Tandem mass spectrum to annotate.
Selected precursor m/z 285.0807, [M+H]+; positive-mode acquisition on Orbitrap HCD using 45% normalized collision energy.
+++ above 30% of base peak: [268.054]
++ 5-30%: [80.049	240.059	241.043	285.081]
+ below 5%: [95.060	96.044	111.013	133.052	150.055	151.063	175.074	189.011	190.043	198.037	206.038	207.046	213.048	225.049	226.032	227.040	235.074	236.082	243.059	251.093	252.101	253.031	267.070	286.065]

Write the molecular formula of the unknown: C14H12N4OS
Propose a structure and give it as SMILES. Cc1ccc2[nH]c(N)nc(=O)c2c1Sc1ccncc1
Molecule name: Nolatrexed
